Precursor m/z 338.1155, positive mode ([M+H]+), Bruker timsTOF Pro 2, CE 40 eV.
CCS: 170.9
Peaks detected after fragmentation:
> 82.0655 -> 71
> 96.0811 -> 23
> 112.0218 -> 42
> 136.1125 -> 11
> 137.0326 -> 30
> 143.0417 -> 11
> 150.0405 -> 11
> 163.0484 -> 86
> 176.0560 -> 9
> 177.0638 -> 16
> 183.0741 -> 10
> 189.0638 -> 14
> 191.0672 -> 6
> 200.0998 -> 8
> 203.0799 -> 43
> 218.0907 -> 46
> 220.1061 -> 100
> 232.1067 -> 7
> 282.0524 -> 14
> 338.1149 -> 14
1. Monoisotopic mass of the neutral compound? 337.1072
2. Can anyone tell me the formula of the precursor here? C13H19F3N3O2S+
3. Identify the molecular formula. C13H18F3N3O2S
4. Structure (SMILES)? C=CCCS(=O)(=O)N1CCC(c2ncc(C(F)(F)F)[nH]2)CC1
